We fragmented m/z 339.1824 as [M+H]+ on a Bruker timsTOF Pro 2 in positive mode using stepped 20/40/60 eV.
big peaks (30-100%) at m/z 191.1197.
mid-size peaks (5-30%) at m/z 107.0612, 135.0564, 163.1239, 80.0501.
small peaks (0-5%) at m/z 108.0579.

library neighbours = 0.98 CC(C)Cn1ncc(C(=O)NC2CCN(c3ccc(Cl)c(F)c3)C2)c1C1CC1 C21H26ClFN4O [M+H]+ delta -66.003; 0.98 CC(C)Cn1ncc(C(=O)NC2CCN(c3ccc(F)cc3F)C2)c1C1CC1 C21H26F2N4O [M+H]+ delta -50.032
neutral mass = 338.1743
formula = C19H22N4O2
precursor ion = C19H23N4O2+
fragments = 191.1197 C11H15N2O+; 163.1239 C10H15N2+; 135.0564 C7H7N2O+; 107.0612 C6H7N2+
groups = amide, benzene ring, pyrazole
smiles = CC(C)Cn1ncc(C(=O)NCc2nc3ccccc3o2)c1C1CC1
